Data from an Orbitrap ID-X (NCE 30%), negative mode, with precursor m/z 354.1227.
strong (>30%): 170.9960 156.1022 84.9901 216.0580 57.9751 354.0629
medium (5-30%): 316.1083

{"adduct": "[M-H]-", "candidate_formulas": "C16H22ClN3O4 (+0.3 ppm), C15H14FN9O (-1.6 ppm), C14H27ClNO5P (-4.4 ppm); 34 CHNOPSFCl formulas within 5 ppm", "formula": "C16H22ClN3O4", "fragments": "316.1083 C13H19ClN3O4-; 170.9960 C6H4ClN2O2-", "smiles": "CC(C(=O)Nc1cc([N+](=O)[O-])ccc1Cl)N(C)CC1CCCC1O"}
